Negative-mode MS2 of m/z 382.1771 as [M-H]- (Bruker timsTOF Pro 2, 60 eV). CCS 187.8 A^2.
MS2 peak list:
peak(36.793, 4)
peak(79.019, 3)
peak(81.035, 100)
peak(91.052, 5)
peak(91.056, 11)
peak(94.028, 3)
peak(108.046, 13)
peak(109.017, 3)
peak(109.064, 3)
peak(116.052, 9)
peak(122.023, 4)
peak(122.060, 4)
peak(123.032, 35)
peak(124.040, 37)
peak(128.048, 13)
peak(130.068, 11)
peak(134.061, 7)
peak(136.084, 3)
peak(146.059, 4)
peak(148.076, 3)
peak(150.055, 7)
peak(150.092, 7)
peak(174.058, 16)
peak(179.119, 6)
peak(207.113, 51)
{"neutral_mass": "383.1845", "precursor_ion": "C21H24N3O4-", "fragments": "207.113 C11H15N2O2-; 124.040 C6H6NO2-; 123.032 C6H5NO2-; 108.046 C6H6NO-; 81.035 C5H5O-", "formula": "C21H25N3O4", "rdbe": "11", "groups": "amide; benzene ring; piperidine; furan", "smiles": "Cc1ccccc1C(=O)NCC(=O)N1CCC(NC(=O)c2ccoc2C)CC1"}
